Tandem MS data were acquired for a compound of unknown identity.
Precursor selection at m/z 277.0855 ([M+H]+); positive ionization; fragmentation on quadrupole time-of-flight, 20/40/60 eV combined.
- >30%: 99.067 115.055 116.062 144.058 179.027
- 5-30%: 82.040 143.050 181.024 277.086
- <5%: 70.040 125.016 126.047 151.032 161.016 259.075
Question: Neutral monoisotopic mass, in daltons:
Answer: 276.0778
Question: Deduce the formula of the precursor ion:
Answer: C13H14ClN4O+
Question: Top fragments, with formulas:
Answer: 179.027 C10H8ClO+, 116.062 C9H8+, 115.055 C9H7+, 99.067 C3H7N4+, 82.040 C3H4N3+
Question: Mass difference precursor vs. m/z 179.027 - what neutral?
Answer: C3H6N4
Question: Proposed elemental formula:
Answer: C13H13ClN4O
Question: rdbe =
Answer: 9
Question: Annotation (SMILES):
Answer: O=C(NCc1nnc[nH]1)C1CC1c1ccc(Cl)cc1
